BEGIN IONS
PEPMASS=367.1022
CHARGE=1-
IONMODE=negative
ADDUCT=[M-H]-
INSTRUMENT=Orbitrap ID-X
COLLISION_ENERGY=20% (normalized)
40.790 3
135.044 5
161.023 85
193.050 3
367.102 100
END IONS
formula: C17H20O9
smiles: c1cc(C=CC(=O)OC2CC(O)(C(=O)OC)CC(O)C2O)cc(O)c1O
reported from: Sinoadina racemosa, Chimarrhis turbinata, among others
